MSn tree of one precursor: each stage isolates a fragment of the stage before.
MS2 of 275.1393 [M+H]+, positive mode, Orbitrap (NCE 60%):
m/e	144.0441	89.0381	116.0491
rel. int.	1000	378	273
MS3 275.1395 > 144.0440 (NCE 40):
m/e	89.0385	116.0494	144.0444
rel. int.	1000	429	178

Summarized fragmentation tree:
C15H19N2O3+ -(C6H13NO2)-> C9H6NO+
Molecular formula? C15H18N2O3. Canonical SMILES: CCCCC(NC(=O)c1cc2ccccc2[nH]1)C(=O)O.
